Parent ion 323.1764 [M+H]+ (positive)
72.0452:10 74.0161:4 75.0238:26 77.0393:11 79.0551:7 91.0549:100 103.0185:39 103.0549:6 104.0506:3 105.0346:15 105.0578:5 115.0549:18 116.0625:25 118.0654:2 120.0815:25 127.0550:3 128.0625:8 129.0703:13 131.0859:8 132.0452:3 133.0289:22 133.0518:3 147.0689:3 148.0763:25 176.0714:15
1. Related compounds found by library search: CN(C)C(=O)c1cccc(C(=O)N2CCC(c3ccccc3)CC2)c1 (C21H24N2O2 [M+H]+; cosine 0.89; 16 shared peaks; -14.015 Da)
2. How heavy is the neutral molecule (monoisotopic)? 322.1681
3. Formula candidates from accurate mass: C14H28Cl2N4 (+0.1 ppm), C18H27O3P (-2.0 ppm), C10H23FN8OS (-2.6 ppm), C19H27ClO2 (-2.6 ppm), C20H22N2O2 (+3.1 ppm); 28 CHNOPSFCl formulas within 10 ppm
4. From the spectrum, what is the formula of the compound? C20H22N2O2
5. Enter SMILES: CN(C)C(=O)c1cccc(C(=O)N2CCCC2c2ccccc2)c1
6. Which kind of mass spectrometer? Bruker timsTOF Pro 2
7. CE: 60 eV
